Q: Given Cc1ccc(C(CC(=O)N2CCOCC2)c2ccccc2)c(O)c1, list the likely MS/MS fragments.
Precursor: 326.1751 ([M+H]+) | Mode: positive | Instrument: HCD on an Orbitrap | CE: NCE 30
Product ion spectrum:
30-100% at m/z 114.054.
5-30% at m/z 197.096	70.028.
0-5% at m/z 86.060	88.075.
